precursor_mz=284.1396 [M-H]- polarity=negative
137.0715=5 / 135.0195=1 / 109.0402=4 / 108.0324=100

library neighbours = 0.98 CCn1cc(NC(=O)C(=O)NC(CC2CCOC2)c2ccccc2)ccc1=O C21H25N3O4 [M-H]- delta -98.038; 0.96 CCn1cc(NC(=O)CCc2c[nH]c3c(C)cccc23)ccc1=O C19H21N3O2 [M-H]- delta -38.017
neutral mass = 285.1477
candidate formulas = C8H23N5O4S (-0.7 ppm), C16H19N3O2 (-3.0 ppm), C7H21FN7O2P (-3.4 ppm); 10 CHNOPSFCl formulas within 5 ppm
formula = C16H19N3O2
precursor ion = C16H18N3O2-
fragments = 137.0715 C7H9N2O-, 109.0402 C5H5N2O-, 108.0324 C5H4N2O-
smiles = CCn1cc(NC(=O)NC(C)c2ccccc2)ccc1=O
instrument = Orbitrap ID-X
collision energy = NCE 60
